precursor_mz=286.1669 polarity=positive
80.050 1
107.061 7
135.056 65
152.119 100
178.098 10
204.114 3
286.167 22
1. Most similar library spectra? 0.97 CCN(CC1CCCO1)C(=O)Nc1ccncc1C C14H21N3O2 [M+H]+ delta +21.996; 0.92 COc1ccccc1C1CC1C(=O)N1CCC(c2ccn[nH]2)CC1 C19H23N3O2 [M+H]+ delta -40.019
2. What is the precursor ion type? [M+H]+
3. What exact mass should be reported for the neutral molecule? 285.1590
4. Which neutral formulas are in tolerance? C15H19N5O (+2.3 ppm), C14H24ClN3O (-4.1 ppm), C10H25FN3O3P (-7.5 ppm); 14 CHNOPSFCl formulas within 10 ppm
5. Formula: C15H19N5O
6. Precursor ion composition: C15H20N5O+
7. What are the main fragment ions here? 204.114 C11H14N3O+; 178.098 C9H12N3O+; 152.119 C8H14N3+; 135.056 C7H7N2O+; 107.061 C6H7N2+
8. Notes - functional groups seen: amide; pyrrolidine; pyrazole
9. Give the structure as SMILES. Cc1cnn(C2CCN(C(=O)c3c[nH]nc3C3CC3)C2)c1
10. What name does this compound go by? 1-[1-(3-cyclopropyl-1H-pyrazole-4-carbonyl)pyrrolidin-3-yl]-4-methyl-1H-pyrazole
11. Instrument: Bruker timsTOF Pro 2
12. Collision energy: 20 eV
13. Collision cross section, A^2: 166.3
